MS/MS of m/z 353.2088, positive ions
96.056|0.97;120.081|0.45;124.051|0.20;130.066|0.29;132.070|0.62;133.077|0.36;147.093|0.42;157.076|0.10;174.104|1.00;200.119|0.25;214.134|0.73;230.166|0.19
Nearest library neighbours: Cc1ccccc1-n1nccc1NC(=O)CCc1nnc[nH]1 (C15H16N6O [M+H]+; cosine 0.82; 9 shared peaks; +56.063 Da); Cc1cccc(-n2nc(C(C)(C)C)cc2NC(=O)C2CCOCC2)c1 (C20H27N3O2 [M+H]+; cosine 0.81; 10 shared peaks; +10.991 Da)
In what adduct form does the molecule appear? [M+H]+
Top-ranked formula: C19H24N6O
Count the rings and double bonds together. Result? 11
Identify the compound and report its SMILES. Cc1cccc(-n2nc(C(C)(C)C)cc2NC(=O)CCc2nnc[nH]2)c1
MS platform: Bruker timsTOF Pro 2
CE: 60 eV
CCS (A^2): 190.3
